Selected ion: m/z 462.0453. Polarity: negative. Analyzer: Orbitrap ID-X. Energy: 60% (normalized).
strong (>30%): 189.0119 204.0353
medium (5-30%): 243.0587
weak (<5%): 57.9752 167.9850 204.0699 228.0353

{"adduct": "[M+Cl]-", "formula": "C21H18ClN3O3S", "smiles": "COc1ccc(-c2cn3c(CC(=O)Nc4ccc(OC)c(Cl)c4)csc3n2)cc1"}
